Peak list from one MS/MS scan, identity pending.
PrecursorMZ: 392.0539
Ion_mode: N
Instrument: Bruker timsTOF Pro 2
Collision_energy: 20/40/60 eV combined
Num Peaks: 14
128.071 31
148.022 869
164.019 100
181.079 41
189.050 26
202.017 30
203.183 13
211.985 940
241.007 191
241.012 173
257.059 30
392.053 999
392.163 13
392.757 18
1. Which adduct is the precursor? [M-H]-
2. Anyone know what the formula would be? C17H16FN3O3S2
3. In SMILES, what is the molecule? Cc1nc2ccc(S(=O)(=O)N(C)CC(=O)Nc3ccc(F)cc3)cc2s1
